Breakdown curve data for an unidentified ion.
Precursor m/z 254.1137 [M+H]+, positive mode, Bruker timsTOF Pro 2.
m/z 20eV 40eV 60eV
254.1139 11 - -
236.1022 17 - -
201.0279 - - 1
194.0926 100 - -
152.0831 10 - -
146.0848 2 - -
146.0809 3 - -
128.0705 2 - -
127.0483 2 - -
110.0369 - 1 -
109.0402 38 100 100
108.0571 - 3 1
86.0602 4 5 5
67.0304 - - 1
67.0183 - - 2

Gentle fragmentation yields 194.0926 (C9H12N3O2+) as the main ion, while stronger fragmentation makes 109.0402 (C5H5N2O+) the main ion.
Identify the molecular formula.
C11H15N3O4
Give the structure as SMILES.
Cc1cc(C(=O)N2CCOCC2CC(=O)O)n[nH]1
